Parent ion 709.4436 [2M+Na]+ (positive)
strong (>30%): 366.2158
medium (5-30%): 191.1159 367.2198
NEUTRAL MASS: 343.2260
FORMULA: C20H29N3O2
FRAGMENTS: 366.2158 C20H29N3NaO2+, 191.1159 C9H16N2NaO+
GROUPS: amide, urea, benzene ring
SMILES: C(=O)(C1CC1)N1CCCN(C(=O)NC(CC)Cc2ccccc2)CC1
INSTRUMENT: Bruker timsTOF Pro 2
COLLISION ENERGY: 60 eV
CCS: 259.5
